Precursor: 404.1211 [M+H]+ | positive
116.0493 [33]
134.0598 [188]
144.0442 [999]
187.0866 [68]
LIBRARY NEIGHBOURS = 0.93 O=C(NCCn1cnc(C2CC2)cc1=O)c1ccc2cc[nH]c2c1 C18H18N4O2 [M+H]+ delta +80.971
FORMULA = C20H16F3N3O3
FRAGMENTS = 187.0866 C11H11N2O+, 144.0442 C9H6NO+, 134.0598 C8H8NO+, 116.0493 C8H6N+
SMILES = O=C1NCCN(C(=O)c2ccc3cc[nH]c3c2)C1c1ccc(OC(F)(F)F)cc1
INSTRUMENT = Orbitrap ID-X
COLLISION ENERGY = NCE 60%
